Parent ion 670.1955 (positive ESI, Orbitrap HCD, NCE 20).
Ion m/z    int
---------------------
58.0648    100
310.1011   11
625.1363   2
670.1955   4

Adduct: [M+H]+
Formula: C35H32FN5O4S2
Fragments: 58.0648 C3H8N+
Diagnostic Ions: 58.0648 = dimethyliminium
Smiles: CN(C)CC#Cc1ccc(OCCCc2sc(N3CCc4cccc(C(=O)Nc5nc6ccccc6s5)c4C3)nc2C(=O)O)c(F)c1
